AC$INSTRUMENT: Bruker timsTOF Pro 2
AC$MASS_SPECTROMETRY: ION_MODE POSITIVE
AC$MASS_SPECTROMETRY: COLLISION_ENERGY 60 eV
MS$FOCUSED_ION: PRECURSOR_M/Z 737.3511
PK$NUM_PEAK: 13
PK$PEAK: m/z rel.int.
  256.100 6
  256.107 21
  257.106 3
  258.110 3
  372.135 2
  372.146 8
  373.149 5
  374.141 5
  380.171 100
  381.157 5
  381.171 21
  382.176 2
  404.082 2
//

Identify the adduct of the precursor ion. [2M+Na]+
Q: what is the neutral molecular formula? C18H23N5O3
Connectivity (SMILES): O=C(c1cnn2c1CCC2)N1CCCC(O)(Cc2nc(C3CC3)no2)C1
